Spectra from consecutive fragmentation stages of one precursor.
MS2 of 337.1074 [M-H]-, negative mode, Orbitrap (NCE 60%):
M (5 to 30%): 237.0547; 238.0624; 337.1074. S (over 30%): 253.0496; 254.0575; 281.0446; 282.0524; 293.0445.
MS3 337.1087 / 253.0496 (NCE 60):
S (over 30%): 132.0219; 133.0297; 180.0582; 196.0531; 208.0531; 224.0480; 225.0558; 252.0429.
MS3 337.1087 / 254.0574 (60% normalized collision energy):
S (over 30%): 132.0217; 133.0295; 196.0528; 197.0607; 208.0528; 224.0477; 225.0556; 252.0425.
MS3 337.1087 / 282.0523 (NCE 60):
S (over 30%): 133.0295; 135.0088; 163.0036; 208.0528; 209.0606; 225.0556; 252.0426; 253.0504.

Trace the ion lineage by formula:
C20H17O5-, minus C5H8O gives C15H9O4-
C20H17O5-, minus C5H7O gives C15H10O4-
C20H17O5-, minus C4H7 gives C16H10O5-
{"formula": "C20H18O5", "np_class": "Shikimates and Phenylpropanoids > Isoflavonoids", "name": "Wighteone", "smiles": "CC(C)=CCc1c(O)cc2occ(-c3ccc(O)cc3)c(=O)c2c1O"}
